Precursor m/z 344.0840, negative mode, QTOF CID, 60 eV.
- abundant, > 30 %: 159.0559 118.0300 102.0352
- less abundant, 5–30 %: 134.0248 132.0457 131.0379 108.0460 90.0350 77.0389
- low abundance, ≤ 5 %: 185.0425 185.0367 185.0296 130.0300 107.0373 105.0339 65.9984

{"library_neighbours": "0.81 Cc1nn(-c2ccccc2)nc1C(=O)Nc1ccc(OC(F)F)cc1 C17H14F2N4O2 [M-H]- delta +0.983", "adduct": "[M-H]-", "candidate_formulas": "C13H20N3O4PS (+0.2 ppm), C11H18ClF2N3O5 (+2.8 ppm), C17H13F2N3O3 (-3.5 ppm), C15H21ClNO4P (+4.6 ppm), C9H14F3N5O6 (+4.8 ppm); 85 CHNOPSFCl formulas within 10 ppm", "formula": "C17H13F2N3O3", "groups": "amide; benzene ring", "smiles": "O=C(Cc1n[nH]c(=O)c2ccccc12)Nc1ccccc1OC(F)F"}
